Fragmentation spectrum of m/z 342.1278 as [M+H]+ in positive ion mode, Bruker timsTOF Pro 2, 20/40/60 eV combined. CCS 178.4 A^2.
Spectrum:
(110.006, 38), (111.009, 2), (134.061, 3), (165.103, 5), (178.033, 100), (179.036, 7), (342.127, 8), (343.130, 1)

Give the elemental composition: C18H19N3O2S
In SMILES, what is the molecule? Cc1oc(-c2ccsc2)nc1CN(C)Cc1cccc(C(N)=O)c1
